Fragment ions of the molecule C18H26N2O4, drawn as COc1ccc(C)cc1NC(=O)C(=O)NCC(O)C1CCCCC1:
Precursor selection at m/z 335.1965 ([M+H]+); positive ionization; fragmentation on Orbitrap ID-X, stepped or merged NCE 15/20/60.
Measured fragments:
55.0540  153 (C4H7+)
67.0540  944 (C5H7+)
109.1011  921 (C8H13+)
123.0674  162 (C7H9NO+)
126.1276  467 (C8H16N+)
149.0468  277 (C8H7NO2+)
209.0921  999 (C10H13N2O3+)
317.1857  581 (C18H25N2O3+)
